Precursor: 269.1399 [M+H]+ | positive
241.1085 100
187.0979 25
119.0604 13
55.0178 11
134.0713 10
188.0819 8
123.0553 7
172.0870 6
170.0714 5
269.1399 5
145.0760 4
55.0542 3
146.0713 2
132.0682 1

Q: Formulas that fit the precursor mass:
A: C7H18ClFN8 (-0.3 ppm), C15H16N4O (+0.8 ppm), C11H21FO6 (+1.5 ppm), C15H24S2 (+2.5 ppm); 7 CHNOPSFCl formulas within 5 ppm
Q: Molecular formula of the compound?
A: C15H16N4O
Q: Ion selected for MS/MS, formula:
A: C15H17N4O+
Q: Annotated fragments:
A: 241.1085 C13H13N4O+, 187.0979 C10H11N4+, 119.0604 C7H7N2+
Q: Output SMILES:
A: c1ccc2c(c1)ncn2CCc1noc(C2CCC2)n1
Q: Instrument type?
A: Orbitrap ID-X
Q: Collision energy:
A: NCE 45%
